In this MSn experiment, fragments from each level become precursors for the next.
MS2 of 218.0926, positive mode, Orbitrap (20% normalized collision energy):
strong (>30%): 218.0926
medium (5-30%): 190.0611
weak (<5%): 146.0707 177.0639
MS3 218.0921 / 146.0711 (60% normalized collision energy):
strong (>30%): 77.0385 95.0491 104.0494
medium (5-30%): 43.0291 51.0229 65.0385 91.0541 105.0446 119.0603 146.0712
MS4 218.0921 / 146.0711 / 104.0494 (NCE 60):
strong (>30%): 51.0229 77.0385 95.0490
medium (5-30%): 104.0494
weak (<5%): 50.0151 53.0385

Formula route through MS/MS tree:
C11H12N3O2+, minus C3H4O2 gives C8H8N3+, minus CH2N2 gives C7H6N+
PRECURSOR_TYPE: [M+H]+
Candidate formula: C11H11N3O2
Compound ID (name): 4-(4-ethyl-4H-1,2,4-triazol-3-yl)benzoic acid
Structural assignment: CCn1cnnc1-c1ccc(C(=O)O)cc1
